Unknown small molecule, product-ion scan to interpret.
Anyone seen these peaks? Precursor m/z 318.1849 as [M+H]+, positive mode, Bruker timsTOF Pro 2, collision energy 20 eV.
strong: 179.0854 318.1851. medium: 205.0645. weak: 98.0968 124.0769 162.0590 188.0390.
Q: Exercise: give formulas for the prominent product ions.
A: 205.0645 C7H13N2O3S+; 162.0590 C6H12NO2S+
Q: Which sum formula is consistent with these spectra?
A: C14H27N3O3S
Q: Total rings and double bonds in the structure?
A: 3
Q: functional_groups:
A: sulfonamide, urea, piperidine
Q: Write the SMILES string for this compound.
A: CC1CCC(CNC(=O)N2CCC(CS(N)(=O)=O)CC2)C1
